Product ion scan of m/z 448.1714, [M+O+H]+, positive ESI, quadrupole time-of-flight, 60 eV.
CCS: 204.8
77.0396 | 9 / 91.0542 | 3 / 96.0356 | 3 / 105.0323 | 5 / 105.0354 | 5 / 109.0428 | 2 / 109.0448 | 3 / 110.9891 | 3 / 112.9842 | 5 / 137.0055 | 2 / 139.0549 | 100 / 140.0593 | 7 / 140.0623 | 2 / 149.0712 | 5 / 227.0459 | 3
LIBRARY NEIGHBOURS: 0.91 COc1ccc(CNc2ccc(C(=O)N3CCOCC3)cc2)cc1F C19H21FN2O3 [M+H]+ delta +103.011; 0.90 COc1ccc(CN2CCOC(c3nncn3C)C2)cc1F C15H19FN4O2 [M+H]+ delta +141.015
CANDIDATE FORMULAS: C23H30NO3PS (+1.9 ppm), C22H26FN3O3S (+3.1 ppm), C14H22FN9O6 (+3.5 ppm), C18H30F4NO2PS (+4.9 ppm); 156 CHNOPSFCl formulas within 10 ppm
FORMULA: C22H26FN3O3S
GROUPS: amide, methoxy, tertiary amine, benzene ring, piperazine, pyrrolidine, thiophene
SMILES: COc1ccc(CN2CCN(C(=O)C3CCCN3C(=O)c3cccs3)CC2)cc1F
